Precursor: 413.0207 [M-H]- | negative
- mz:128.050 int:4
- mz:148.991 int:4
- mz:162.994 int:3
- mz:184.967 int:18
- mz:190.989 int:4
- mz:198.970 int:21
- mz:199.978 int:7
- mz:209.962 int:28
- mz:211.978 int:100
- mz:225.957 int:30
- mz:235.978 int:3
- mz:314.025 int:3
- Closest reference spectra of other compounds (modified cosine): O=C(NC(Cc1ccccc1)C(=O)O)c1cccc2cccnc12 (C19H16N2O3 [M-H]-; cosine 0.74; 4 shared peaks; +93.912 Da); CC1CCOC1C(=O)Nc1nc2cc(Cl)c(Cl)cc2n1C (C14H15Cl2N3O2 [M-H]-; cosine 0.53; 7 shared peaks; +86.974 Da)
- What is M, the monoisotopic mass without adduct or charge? 414.0286
- Top-ranked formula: C19H12Cl2N4O3
- Can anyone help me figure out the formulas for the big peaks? 184.967 C7H3Cl2N2-; 148.991 C7H2ClN2-
- Degree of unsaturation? 15
- Compound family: Organoheterocyclic compounds > Benzofurans > Benzofuranones
- What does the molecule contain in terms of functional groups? lactone, benzene ring, imidazole, pyrazole, aryl chloride
- SMILES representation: Cc1[nH]n(-c2nc3c(Cl)c(Cl)ccc3[nH]2)c(=O)c1C1OC(=O)c2ccccc21
- Which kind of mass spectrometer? Orbitrap ID-X
- Which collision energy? NCE 60%
